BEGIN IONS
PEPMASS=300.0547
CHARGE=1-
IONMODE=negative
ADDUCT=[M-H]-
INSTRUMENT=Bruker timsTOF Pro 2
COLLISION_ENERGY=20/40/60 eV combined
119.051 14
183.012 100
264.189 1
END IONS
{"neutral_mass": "301.0620", "precursor_ion": "C12H14NO6S-", "formula": "C12H15NO6S", "groups": "ester, alcohol, methoxy, sulfonamide, benzene ring", "smiles": "COC(=O)C(CO)NS(=O)(=O)c1ccc2c(c1)CCO2"}
